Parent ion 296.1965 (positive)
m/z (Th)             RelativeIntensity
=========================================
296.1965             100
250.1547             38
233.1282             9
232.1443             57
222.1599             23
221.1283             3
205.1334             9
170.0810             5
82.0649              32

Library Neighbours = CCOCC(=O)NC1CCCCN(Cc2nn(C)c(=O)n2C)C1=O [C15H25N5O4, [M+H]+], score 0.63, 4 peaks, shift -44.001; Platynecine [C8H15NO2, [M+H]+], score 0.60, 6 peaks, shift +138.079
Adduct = [M+H]+
Neutral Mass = 295.1896
Formula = C15H25N3O3
Precursor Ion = C15H26N3O3+
Smiles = C(=O)(c1coc(C(C)(C)C)n1)N1CC(CN)C(OCC)C1
Instrument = Orbitrap ID-X
Collision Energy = NCE 20%
